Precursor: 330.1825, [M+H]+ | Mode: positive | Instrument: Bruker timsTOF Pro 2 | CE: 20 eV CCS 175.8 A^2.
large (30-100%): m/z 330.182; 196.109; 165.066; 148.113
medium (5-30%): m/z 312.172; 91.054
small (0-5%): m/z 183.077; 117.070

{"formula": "C18H23N3O3", "smiles": "Cc1c(C(=O)N(C)C(CO)Cc2ccccc2)nn2c1OCCC2"}
